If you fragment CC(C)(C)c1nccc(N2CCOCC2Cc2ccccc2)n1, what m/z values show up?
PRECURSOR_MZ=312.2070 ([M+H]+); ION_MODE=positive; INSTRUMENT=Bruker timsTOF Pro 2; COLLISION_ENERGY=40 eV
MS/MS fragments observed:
ProductMz & relative abundance % & assignment \\
312.2076 & 100 & C19H26N3O+ \\
191.1422 & 95 &  \\
190.1349 & 30 & C11H16N3+ \\
178.1346 & 26 & C10H16N3+ \\
164.1316 & 14 &  \\
117.0710 & 11 & C9H9+ \\
176.1189 & 10 & C10H14N3+ \\
164.1186 & 9 & C9H14N3+ \\
